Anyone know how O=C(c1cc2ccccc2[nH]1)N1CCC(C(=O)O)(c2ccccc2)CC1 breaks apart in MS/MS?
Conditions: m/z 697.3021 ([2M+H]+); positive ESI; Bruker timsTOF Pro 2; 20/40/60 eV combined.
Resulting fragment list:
mz=143.088 int=4 / mz=144.045 int=38 [C9H6NO+] / mz=160.112 int=19 [C11H14N+] / mz=186.092 int=8 [C12H12NO+] / mz=188.106 int=5 [C12H14NO+] / mz=204.102 int=3 [C12H14NO2+] / mz=206.110 int=2 / mz=206.119 int=19 [C12H16NO2+] / mz=232.099 int=15 [C13H14NO3+] / mz=303.149 int=3 [C20H19N2O+] / mz=349.155 int=100 [C21H21N2O3+]
Collision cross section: 259.7
